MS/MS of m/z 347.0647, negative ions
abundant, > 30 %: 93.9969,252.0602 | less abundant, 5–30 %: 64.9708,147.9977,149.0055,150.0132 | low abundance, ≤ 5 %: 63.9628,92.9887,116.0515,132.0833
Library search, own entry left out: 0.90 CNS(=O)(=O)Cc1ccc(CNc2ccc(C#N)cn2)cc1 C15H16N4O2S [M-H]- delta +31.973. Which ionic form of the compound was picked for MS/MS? [M-H]-. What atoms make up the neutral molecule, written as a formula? C15H16N4O2S2. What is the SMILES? CNS(=O)(=O)Cc1ccc(CNc2ncnc3ccsc23)cc1. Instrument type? Bruker timsTOF Pro 2. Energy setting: 40 eV. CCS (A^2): 184.4.
